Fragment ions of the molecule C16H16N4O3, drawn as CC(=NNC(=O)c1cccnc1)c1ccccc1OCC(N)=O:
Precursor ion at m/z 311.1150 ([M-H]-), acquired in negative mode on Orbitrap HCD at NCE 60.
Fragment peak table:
74.024:999[C2H4NO2-] 41.998:837[CNO-] 121.040:706[C6H5N2O-] 131.061:265[C8H7N2-] 93.034:196[C6H5O-] 236.082:194[C14H10N3O-] 235.098:193 143.061:137[C9H7N2-] 92.050:125 136.051:92 117.045:90[C7H5N2-] 57.009:67 134.060:62[C8H8NO-] 146.060:58[C9H8NO-] 245.082:46 180.081:45 173.071:39[C10H9N2O-] 122.024:38 220.050:35[C13H6N3O-]
